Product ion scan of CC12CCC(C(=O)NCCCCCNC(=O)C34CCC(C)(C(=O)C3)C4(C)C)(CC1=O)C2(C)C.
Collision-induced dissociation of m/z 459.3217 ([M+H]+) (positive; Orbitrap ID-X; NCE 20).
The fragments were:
dominant, 30-100%: 459.3215 [C27H43N2O4+]
intermediate, 5-30%: 86.0959 [C5H12N+], 264.1951 [C16H26NO2+]
minor, 0-5%: 123.1163 [C9H15+], 179.1063 [C11H15O2+]
